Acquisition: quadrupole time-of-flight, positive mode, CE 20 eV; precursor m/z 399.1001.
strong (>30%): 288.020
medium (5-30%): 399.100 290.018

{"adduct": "[M+H]+", "formula": "C17H21BrF2N4", "groups": "secondary amine, aniline nitrogen, benzene ring, piperidine, pyrazole, aryl fluoride, aryl bromide", "name": "{[6-bromo-3,4-difluoro-2-(piperidin-1-yl)phenyl]methyl}[(1-methyl-1H-pyrazol-3-yl)methyl]amine", "smiles": "Cn1ccc(CNCc2c(Br)cc(F)c(F)c2N2CCCCC2)n1"}
